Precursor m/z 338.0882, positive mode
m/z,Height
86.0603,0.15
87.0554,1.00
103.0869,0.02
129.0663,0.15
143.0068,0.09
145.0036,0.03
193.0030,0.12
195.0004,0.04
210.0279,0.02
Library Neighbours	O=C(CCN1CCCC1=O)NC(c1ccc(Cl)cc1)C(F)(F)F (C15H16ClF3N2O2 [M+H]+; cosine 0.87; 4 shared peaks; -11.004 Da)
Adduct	[M+H]+
Candidate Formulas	C8H21ClFN5O2S2 (0.0 ppm), C13H15ClF3N3O2 (+1.3 ppm), C11H11F4N5O3 (+3.3 ppm), C8H16Cl2F3N7 (+3.8 ppm), C17H7N9 (-4.5 ppm); 80 CHNOPSFCl formulas within 10 ppm
Formula	C13H15ClF3N3O2
Groups	amide; urea; benzene ring; trifluoromethyl; aryl chloride
Name	N-[2-({[1-(4-chlorophenyl)-2,2,2-trifluoroethyl]carbamoyl}amino)ethyl]acetamide
Smiles	CC(=O)NCCNC(=O)NC(c1ccc(Cl)cc1)C(F)(F)F
Instrument	Bruker timsTOF Pro 2
Collision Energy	20/40/60 eV combined
Ccs	174.9
